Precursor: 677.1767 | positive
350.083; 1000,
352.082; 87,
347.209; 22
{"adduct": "[2M+Na]+", "formula": "C18H17NO3S", "smiles": "Cc1cccc(CS(=O)(=O)Cc2cc(-c3ccccc3)on2)c1", "instrument": "Bruker timsTOF Pro 2", "collision_energy": "stepped 20/40/60 eV", "ccs": "257.0"}
